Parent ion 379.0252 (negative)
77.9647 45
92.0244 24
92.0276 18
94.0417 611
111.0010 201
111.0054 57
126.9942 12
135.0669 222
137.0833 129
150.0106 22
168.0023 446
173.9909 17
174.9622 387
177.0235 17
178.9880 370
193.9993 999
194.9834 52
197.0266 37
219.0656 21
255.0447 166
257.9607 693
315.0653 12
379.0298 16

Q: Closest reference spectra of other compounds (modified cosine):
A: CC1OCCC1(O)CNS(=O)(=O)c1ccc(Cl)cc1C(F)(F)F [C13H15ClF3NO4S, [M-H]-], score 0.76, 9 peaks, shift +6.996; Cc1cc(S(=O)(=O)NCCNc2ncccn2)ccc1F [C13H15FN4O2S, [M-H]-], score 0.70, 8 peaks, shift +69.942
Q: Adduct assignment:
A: [M-H]-
Q: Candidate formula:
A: C13H12ClF3N4O2S
Q: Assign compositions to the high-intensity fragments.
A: 257.9607 C7H4ClF3NO2S-; 178.9880 C7H3ClF3-; 174.9622 C6H4ClO2S-; 137.0833 C6H9N4-; 135.0669 C6H7N4-
Q: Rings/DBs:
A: 8
Q: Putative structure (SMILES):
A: O=S(=O)(NCCNc1ncccn1)c1ccc(Cl)cc1C(F)(F)F
Q: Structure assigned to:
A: 4-chloro-N-{2-[(pyrimidin-2-yl)amino]ethyl}-2-(trifluoromethyl)benzene-1-sulfonamide
Q: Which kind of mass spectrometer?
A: Bruker timsTOF Pro 2
Q: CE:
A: 40 eV
Q: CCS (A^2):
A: 178.1
